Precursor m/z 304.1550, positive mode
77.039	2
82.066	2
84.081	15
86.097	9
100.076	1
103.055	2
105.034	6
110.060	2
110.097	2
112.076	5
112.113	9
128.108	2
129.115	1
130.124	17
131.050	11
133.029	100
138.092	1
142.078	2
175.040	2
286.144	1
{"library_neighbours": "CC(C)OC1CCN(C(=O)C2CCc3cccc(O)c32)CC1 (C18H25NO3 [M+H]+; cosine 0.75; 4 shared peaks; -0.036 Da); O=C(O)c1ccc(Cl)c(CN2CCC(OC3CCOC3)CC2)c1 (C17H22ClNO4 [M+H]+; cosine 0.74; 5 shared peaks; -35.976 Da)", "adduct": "[M+H]+", "formula": "C17H21NO4", "fragments": "133.029 C8H5O2+; 131.050 C9H7O+; 130.124 C7H16NO+; 112.113 C7H14N+; 112.076 C6H10NO+; 105.034 C7H5O+; 86.097 C5H12N+; 84.081 C5H10N+", "diagnostic_ions": "105.034 = benzoyl", "smiles": "C1(=O)OC(CC(=O)N2CCCOC(C)(C)C2)c2ccccc21", "instrument": "Bruker timsTOF Pro 2", "collision_energy": "40 eV", "ccs": "171.2"}
